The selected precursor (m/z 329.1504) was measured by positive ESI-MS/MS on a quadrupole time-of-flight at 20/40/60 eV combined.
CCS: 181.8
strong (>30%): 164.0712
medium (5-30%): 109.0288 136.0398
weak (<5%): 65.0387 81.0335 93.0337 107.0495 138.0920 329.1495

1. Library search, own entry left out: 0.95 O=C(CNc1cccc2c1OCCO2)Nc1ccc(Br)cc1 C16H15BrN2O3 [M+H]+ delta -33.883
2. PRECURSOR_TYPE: [M+H]+
3. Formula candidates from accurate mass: C18H20N2O4 (+2.5 ppm), C16H25O5P (-2.6 ppm), C13H29ClN2OS2 (+6.5 ppm), C15H21F5O2 (-9.3 ppm); 51 CHNOPSFCl formulas within 10 ppm
4. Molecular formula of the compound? C18H20N2O4
5. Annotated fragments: 164.0712 C9H10NO2+, 136.0398 C7H6NO2+, 109.0288 C6H5O2+
6. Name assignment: 2-[(2,3-dihydro-1,4-benzodioxin-5-yl)amino]-N-(2-methoxy-5-methylphenyl)acetamide
7. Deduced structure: c1c(C)ccc(OC)c1NC(=O)CNc1cccc2c1OCCO2
